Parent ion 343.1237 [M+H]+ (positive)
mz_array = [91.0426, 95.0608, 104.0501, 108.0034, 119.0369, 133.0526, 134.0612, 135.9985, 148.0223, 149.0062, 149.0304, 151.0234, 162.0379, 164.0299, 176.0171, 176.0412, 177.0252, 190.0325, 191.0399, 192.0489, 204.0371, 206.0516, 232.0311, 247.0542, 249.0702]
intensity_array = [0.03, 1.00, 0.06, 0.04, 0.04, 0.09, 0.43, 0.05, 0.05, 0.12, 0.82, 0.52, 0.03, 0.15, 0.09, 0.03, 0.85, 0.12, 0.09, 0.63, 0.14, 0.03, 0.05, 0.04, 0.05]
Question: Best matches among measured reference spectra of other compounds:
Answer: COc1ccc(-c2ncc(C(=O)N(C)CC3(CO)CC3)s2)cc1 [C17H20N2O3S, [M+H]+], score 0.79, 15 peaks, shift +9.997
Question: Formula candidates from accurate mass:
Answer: C17H18N4O2S (+4.0 ppm), C10H19FN4O8 (-6.6 ppm), C11H23N2O8P (-8.1 ppm), C7H19F4N6O3P (-8.2 ppm), C12H23ClN2O7 (-8.6 ppm); 77 CHNOPSFCl formulas within 10 ppm
Question: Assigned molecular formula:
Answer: C17H18N4O2S
Question: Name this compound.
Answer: 2-(4-methoxyphenyl)-N-methyl-N-[(1-methyl-1H-pyrazol-4-yl)methyl]-1,3-thiazole-5-carboxamide
Question: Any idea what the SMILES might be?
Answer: COc1ccc(-c2ncc(C(=O)N(C)Cc3cnn(C)c3)s2)cc1
Question: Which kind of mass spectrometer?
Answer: Bruker timsTOF Pro 2
Question: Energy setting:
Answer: 60 eV
Question: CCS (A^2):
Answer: 186.1
